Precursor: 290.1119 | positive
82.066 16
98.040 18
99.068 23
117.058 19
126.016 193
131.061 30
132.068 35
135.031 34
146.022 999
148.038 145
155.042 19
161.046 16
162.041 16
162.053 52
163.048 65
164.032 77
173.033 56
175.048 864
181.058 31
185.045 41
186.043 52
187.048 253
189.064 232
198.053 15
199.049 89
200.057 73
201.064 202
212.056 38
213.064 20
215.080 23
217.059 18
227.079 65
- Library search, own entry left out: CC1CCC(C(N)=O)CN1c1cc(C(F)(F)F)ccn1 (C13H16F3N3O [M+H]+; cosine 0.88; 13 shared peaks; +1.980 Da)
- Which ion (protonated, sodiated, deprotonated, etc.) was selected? [M+H]+
- Which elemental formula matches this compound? C12H14F3N3O2
- Structure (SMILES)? NC(=O)C1(O)CCCN(c2cc(C(F)(F)F)ccn2)C1
- MS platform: Bruker timsTOF Pro 2
- Energy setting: 60 eV
- CCS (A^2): 157.5
